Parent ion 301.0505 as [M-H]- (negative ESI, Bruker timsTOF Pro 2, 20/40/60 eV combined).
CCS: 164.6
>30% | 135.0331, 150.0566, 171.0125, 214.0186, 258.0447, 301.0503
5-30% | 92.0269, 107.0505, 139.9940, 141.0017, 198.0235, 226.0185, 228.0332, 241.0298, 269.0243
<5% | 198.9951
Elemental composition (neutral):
C11H14N2O6S
Fragmentation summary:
269.0243 C10H9N2O5S-, 258.0447 C10H12NO5S-, 241.0298 C9H9N2O4S-, 214.0186 C8H8NO4S-, 198.0235 C8H8NO3S-, 171.0125 C7H7O3S-, 150.0566 C8H8NO2-, 135.0331 C7H5NO2-
Which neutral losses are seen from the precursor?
CH4O (methanol) to 269.0243; CHNO (isocyanic acid) to 258.0447
Assigned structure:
COC(=O)CNS(=O)(=O)c1ccc(OC)c(C(N)=O)c1
